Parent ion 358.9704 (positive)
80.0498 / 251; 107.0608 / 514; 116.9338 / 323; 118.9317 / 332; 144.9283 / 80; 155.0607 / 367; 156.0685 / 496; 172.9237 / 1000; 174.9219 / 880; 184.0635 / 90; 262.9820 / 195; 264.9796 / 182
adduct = [M+H]+
formula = C12H11BrN2O4S
fragments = 172.9237 C5H2BrO2+; 156.0685 C10H8N2+; 107.0608 C6H7N2+
smiles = CS(=O)(=O)Nc1ccccc1NC(=O)c1ccc(Br)o1
instrument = Bruker timsTOF Pro 2
collision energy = 60 eV
ccs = 167.7
